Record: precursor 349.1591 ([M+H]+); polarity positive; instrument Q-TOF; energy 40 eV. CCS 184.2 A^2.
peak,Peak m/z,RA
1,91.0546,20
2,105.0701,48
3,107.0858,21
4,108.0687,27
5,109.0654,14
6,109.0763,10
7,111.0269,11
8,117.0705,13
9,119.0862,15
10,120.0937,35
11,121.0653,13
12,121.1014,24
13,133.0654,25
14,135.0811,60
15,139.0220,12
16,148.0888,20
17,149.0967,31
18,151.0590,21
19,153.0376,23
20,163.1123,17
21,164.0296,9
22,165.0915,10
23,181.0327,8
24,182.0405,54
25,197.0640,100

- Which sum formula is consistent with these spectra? C18H24N2O3S
- Which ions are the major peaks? 197.0640 C10H13O2S+, 182.0405 C9H10O2S+, 135.0811 C9H11O+, 120.0937 C9H12+, 105.0701 C8H9+
- From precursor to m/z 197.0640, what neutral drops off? C8H12N2O
- In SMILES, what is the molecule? CCOc1cc(C)c(C(C)C)cc1S(=O)(=O)Nc1cccc(C)n1
- Which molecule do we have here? 2-ethoxy-4-methyl-N-(6-methylpyridin-2-yl)-5-(propan-2-yl)benzene-1-sulfonamide
